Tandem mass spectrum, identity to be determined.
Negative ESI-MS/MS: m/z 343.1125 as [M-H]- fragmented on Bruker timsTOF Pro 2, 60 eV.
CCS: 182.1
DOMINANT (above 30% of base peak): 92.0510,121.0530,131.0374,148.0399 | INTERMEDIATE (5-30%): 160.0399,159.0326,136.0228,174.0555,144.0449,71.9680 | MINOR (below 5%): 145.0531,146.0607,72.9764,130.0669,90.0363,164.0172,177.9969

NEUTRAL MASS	344.1195
FRAGMENTS	160.0399 C9H6NO2-, 148.0399 C8H6NO2-, 131.0374 C8H5NO-, 121.0530 C7H7NO-, 92.0510 C6H6N-
FORMULA	C18H20N2O3S
RDBE	10
GROUPS	amide; methoxy; thioether; benzene ring
SMILES	c1ccc(NC(=O)CSCC(=O)Nc2cc(C)ccc2OC)cc1
